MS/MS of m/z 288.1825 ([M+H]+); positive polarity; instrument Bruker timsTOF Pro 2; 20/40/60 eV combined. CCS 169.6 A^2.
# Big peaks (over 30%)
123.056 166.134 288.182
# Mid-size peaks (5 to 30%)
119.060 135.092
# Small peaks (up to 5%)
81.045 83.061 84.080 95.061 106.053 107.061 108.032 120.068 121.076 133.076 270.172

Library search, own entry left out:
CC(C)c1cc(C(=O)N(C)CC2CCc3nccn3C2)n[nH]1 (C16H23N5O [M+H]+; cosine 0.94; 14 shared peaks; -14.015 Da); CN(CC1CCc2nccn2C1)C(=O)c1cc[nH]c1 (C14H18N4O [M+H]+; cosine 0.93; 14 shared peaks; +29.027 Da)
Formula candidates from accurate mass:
C15H21N5O (+2.1 ppm), C14H26ClN3O (-4.2 ppm), C14H25NO5 (+6.8 ppm); 10 CHNOPSFCl formulas within 10 ppm
Which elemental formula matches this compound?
C15H21N5O
Label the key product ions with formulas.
166.134 C9H16N3+; 135.092 C8H11N2+; 133.076 C8H9N2+; 123.056 C6H7N2O+; 120.068 C7H8N2+; 119.060 C7H7N2+; 95.061 C5H7N2+; 81.045 C4H5N2+
Please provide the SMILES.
CCc1cc(C(=O)N(C)CC2CCc3nccn3C2)[nH]n1
